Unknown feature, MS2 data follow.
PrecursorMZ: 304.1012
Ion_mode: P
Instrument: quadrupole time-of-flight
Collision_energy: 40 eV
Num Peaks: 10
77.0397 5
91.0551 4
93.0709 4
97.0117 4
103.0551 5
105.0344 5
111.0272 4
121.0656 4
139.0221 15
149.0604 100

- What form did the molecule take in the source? [M+H]+
- How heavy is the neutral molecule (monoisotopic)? 303.0929
- What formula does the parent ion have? C16H18NO3S+
- Which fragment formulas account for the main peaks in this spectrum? 149.0604 C9H9O2+, 139.0221 C7H7OS+, 105.0344 C7H5O+, 103.0551 C8H7+, 77.0397 C6H5+
- Note: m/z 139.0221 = C7H7OS+
- Formula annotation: C16H17NO3S
- RDBE: 9
- Which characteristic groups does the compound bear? amide, benzene ring, thiophene
- Candidate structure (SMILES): O=C(CCc1ccsc1)NCc1cccc2c1OCCO2
